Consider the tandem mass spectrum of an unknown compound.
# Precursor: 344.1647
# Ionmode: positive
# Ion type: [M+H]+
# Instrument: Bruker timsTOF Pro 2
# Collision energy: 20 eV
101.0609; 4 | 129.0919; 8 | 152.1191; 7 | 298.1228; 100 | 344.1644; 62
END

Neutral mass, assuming [M+H]+: 344.1647 - 1.0073 = 343.1574 Da.
Accurate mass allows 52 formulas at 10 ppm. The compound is C15H25N3O4S (+2.5 ppm, 5 rings plus double bonds).
Here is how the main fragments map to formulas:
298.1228 C13H20N3O3S+, loss of ethanol (C2H6O)
152.1191 C8H14N3+, loss of C7H12O4S
129.0919 C7H13O2+, loss of C8H13N3O2S
101.0609 C5H9O2+, loss of C10H17N3O2S
Fragment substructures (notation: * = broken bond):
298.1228 *C(=O)CCCCS(=O)(=O)N1CCCC(c2ccn[nH]2)C1
152.1191 *N1CCCC(c2ccn[nH]2)C1
129.0919 *CCCCC(=O)OCC
101.0609 *CCC(=O)OCC
What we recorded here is ethyl 5-{[3-(1H-pyrazol-5-yl)piperidin-1-yl]sulfonyl}pentanoate, with formula C15H25N3O4S and SMILES C(CCCC(=O)OCC)S(=O)(=O)N1CCCC(c2ccn[nH]2)C1.
